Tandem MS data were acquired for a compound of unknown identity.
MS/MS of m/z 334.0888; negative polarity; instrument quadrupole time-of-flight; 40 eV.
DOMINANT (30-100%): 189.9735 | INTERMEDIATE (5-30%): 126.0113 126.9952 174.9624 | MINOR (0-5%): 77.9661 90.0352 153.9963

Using [M-H]-, the arithmetic 334.0888 + 1.0073 gives 335.0961 Da for M.
For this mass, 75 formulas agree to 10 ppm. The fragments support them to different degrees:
C11H16F2N5O3P +0.6 ppm, 100%
C14H22ClNO4S +0.8 ppm, 100%
C13H22NO5PS +1.3 ppm, 100%
C13H20ClFN3O2P -1.5 ppm, 100%
C12H18FN3O5S +2.9 ppm, 100%
Candidates C14H22ClNO4S and C11H16F2N5O3P share identical fragment coverage; final call C14H22ClNO4S (+0.8 ppm, RDBE 4).
The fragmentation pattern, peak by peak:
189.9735 C6H5ClNO2S-, loss of C8H16O2
174.9624 C6H4ClO2S-, loss of C8H17NO2
153.9963 C6H4NO2S-, loss of C8H17ClO2
77.9661 NO2S-, loss of C14H21ClO2
Rough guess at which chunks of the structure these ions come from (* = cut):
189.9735 *NS(=O)(=O)c1ccccc1Cl
174.9624 *S(=O)(=O)c1ccccc1Cl
153.9963 *NS(=O)(=O)c1ccccc1*
77.9661 *NS(*)(=O)=O
The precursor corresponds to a C14H22ClNO4S species with structure CC(C)(C)C(O)CC(CO)NS(=O)(=O)c1ccccc1Cl.
Any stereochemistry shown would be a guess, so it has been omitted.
